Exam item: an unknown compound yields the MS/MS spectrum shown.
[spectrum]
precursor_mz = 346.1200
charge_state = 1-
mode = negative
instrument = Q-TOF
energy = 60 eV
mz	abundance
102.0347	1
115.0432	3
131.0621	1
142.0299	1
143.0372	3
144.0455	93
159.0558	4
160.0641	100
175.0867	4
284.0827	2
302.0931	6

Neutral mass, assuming [M-H]-: 346.1200 + 1.0073 = 347.1273 Da.
At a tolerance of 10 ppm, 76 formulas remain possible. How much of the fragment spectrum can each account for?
C20H17N3O3 +0.8 ppm, 100%
C13H17N9OS -1.2 ppm, 100%
C10H15F2N9O3 +2.0 ppm, 100%
C17H18FN3O4 -2.5 ppm, 100%
C15H18ClN7O +3.3 ppm, 100%
Coverage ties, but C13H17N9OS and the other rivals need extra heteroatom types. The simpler C20H17N3O3 is right (+0.8 ppm; RDBE 14).
Formulas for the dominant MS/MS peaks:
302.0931 C18H12N3O2-, loss of C2H4O
175.0867 C10H11N2O-, loss of C10H5NO2
160.0641 C9H8N2O-, loss of C11H8NO2
159.0558 C9H7N2O-, loss of C11H9NO2
144.0455 C9H6NO-, loss of C11H10N2O2
Fragments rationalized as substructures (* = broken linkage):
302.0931 *Cc1cc(NC(=O)c2c[nH]c3ccccc3c2=O)ccc1N(*)C
175.0867 *Nc1ccc2c(c1)CCC(=O)N2C
160.0641 *Nc1ccc2c(c1)CCC(=O)N2*
159.0558 *Nc1ccc2c(c1)CCC(=O)N2*
Verdict: N-(1-methyl-2-oxo-1,2,3,4-tetrahydroquinolin-6-yl)-4-oxo-1,4-dihydroquinoline-3-carboxamide, formula C20H17N3O3, SMILES CN1C(=O)CCc2cc(NC(=O)c3c[nH]c4ccccc4c3=O)ccc21.
